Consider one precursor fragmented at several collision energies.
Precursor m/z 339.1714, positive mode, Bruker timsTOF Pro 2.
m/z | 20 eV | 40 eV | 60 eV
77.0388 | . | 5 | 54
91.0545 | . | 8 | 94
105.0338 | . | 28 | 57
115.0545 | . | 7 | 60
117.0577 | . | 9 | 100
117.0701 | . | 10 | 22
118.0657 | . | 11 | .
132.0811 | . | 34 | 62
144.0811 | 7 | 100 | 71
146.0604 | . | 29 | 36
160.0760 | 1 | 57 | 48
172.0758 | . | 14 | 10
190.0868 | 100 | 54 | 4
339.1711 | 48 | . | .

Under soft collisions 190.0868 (C11H12NO2+) leads; under hard collisions 117.0577 (C8H7N+) leads.
{"adduct": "[M+H]+", "formula": "C20H22N2O3", "name": "4-[2-(morpholin-4-yl)benzoyl]-2,3,4,5-tetrahydro-1,4-benzoxazepine", "smiles": "C1CN(c2ccccc2C(=O)N2CCOc3ccccc3C2)CCO1"}
